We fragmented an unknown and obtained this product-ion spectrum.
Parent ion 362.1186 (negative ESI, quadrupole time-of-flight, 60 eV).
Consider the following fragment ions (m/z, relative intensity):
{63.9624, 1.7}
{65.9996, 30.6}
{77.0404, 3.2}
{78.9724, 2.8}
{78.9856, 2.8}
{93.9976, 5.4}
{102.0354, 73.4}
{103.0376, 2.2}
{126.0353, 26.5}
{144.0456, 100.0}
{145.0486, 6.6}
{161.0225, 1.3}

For [M-H]- the neutral molecule weighs 362.1186 + 1.0073 = 363.1259.
Elemental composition C17H21N3O4S (+1.7 ppm, RDBE 9), picked from 93 formulas within 10 ppm.
Formulas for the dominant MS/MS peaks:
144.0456 C9H6NO-, loss of C8H14N2O3S
126.0353 C9H4N-, loss of C8H16N2O4S
93.9976 CH4NO2S-, loss of C16H16N2O2
77.0404 C6H5-, loss of C11H15N3O4S
65.9996 C3NO-, loss of C14H20N2O3S
Substructure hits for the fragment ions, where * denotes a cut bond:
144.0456 *c1cc(-c2ccccc2)on1
93.9976 *NS(C)(=O)=O
77.0404 *c1ccccc1
65.9996 *c1cc(*)on1
Output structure CS(=O)(=O)NCC1CCCCN1C(=O)c1cc(-c2ccccc2)on1, formula C17H21N3O4S.
